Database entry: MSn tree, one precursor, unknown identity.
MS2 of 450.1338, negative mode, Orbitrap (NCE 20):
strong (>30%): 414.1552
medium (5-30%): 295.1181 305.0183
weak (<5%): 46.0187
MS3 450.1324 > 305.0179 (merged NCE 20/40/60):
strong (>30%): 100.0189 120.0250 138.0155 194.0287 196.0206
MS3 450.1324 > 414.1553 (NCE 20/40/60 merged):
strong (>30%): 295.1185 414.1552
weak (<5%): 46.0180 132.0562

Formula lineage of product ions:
C23H21ClN5O3- -(ClH)-> C23H20N5O3-
Question: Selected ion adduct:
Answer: [M+Cl]-
Question: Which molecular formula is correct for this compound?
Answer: C23H21N5O3
Question: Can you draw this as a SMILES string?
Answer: CCOc1ccc(NC(=O)Cc2nnc3ccc(C(=O)Nc4ccccc4)cn23)cc1
Question: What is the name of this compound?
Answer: 3-{[(4-ETHOXYPHENYL)CARBAMOYL]METHYL}-N-PHENYL-[1,2,4]TRIAZOLO[4,3-A]PYRIDINE-6-CARBOXAMIDE
